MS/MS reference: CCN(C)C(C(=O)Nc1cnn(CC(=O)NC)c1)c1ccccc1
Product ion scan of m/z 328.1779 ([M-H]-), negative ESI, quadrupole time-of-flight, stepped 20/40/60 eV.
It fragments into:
High: 179.057, 328.179
Mid: 122.037, 107.012
Low: 108.022
CCS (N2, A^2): 187.1
